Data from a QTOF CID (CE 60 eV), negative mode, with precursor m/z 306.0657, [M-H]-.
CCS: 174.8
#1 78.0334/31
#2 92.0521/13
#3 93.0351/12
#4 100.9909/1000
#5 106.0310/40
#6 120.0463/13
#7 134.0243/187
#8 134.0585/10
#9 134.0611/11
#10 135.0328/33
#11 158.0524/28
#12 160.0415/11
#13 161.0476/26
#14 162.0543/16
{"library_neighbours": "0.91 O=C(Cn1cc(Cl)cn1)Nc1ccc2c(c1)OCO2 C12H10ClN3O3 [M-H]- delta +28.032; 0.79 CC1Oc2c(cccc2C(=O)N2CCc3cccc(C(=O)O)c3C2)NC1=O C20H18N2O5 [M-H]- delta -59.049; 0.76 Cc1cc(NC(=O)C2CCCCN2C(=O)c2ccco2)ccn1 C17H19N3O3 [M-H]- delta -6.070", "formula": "C14H14ClN3O3", "precursor_ion": "C14H13ClN3O3-", "fragments": "134.0243 C7H4NO2-; 106.0310 C6H4NO-; 100.9909 C3H2ClN2-; 78.0334 C5H4N-", "smiles": "O=C(Cn1cc(Cl)cn1)Nc1ccc2c(c1)OCCCO2"}
